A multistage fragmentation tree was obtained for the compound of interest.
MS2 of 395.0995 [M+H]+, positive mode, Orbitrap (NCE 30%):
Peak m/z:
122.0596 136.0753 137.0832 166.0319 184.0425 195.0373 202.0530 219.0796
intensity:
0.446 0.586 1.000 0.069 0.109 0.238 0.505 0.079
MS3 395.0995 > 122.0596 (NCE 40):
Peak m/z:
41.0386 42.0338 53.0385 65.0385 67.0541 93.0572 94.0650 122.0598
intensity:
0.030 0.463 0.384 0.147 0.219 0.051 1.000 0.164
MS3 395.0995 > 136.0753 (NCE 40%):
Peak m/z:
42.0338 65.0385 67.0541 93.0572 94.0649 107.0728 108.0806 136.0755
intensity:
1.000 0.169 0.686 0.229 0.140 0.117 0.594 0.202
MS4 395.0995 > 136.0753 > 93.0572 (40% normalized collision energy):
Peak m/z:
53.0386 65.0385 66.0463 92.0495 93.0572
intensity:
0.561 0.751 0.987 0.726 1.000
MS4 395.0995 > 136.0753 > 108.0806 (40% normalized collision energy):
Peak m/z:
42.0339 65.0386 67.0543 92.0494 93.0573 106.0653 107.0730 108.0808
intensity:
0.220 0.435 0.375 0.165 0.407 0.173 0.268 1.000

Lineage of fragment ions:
C14H18F3N4O4S+ -(C7H10F3N3O3S)-> C7H8NO+
C14H18F3N4O4S+ -(C6H8F3N3O3S)-> C8H10NO+ -(C2H3O)-> C6H7N+
C14H18F3N4O4S+ -(C6H8F3N3O3S)-> C8H10NO+ -(CO)-> C7H10N+
Formula: C14H17F3N4O4S
Smiles: FC(F)(F)c1[nH]nc(C(=O)N2CC3(C2)C(C(=O)NC)CCS3(=O)=O)c1C
